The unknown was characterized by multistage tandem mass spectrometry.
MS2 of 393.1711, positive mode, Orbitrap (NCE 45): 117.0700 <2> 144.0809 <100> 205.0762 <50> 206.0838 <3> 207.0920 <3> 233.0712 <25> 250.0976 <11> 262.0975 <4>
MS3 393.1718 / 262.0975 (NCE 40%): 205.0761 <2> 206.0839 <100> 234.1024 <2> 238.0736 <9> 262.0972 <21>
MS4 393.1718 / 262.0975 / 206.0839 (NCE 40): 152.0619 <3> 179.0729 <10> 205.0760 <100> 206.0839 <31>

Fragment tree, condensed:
C25H21N4O+, minus C9H9N gives C16H12N3O+, minus C2H2NO gives C14H10N2+
Adduct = [M+H]+
Formula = C25H20N4O
Smiles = O=C(NCCc1c[nH]c2ccccc12)c1cc(-c2cccnc2)nc2ccccc12
